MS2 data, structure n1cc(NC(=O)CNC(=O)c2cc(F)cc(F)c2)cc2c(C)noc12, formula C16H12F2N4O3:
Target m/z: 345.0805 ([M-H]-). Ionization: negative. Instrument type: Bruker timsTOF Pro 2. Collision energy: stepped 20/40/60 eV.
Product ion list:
strong (>30%): 160.016 [C7H2N3O2-] 330.058 [C15H8F2N4O3-] 133.028 345.081 [C16H11F2N4O3-]
medium (5-30%): 196.021 [C9H4F2NO2-] 132.021
weak (<5%): 152.031 [C8H4F2N-] 304.054
CCS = 180.9
